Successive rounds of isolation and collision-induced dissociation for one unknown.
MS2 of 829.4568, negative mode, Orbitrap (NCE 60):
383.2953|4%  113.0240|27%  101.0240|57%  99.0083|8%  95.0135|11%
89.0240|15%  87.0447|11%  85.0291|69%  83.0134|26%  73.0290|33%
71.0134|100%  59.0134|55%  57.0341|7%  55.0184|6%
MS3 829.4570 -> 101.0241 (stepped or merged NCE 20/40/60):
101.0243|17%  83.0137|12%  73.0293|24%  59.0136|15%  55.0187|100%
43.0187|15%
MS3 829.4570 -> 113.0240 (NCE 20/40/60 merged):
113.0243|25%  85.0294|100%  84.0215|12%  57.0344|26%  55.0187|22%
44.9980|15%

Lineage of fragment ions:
C42H69O16- -(C38H64O13)-> C4H5O3-
C42H69O16- -(C37H64O13)-> C5H5O3-
Q: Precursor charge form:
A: [M+HCOO]-
Q: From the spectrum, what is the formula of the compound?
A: C41H68O14
Q: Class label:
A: Steroids and steroid derivatives / Steroidal glycosides
Q: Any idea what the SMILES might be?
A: CC(C)(O)C1CCC(C)(C2C(O)CC3(C)C4CC(O)C5C(C)(C)C(OC6OCC(O)C(O)C6OC6OC(CO)C(O)C(O)C6O)CCC56CC46CCC23C)O1
Q: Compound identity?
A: Astragaloside III
Q: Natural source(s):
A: Astragalus mongholicus, Astragalus membranaceus, Astragalus sieversianus, Astragalus propinquus and others
